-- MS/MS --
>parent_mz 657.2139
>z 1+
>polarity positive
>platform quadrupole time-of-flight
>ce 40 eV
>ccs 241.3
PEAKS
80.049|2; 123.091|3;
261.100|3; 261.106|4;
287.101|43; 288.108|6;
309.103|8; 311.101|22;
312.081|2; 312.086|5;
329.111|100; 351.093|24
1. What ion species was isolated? [2M+H]+
2. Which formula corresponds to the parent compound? C15H15F3N2O3
3. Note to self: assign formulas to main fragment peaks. 329.111 C15H16F3N2O3+; 311.101 C15H14F3N2O2+; 287.101 C13H14F3N2O2+
4. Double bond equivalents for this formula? 8
5. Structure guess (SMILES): O=C1CC2CCC(CN1)N2C(=O)c1cc(OC(F)F)ccc1F
6. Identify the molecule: 9-[5-(difluoromethoxy)-2-fluorobenzoyl]-3,9-diazabicyclo[4.2.1]nonan-4-one
